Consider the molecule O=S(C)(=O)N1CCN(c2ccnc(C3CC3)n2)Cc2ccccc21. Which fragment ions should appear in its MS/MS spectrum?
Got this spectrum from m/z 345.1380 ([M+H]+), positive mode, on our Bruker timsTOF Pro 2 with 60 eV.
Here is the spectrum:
{81.0451, 0.11} C4H5N2+
{119.0612, 0.32} C7H7N2+
{130.0658, 0.19} C9H8N+
{131.0721, 0.10} C9H9N+
{133.0643, 0.08}
{134.0714, 0.05} C7H8N3+
{136.0876, 0.12} C7H10N3+
{148.0878, 1.00} C8H10N3+
{224.1193, 0.04} C14H14N3+
{238.1344, 0.08} C15H16N3+
{251.1299, 0.05} C15H15N4+
{265.1445, 0.05} C16H17N4+
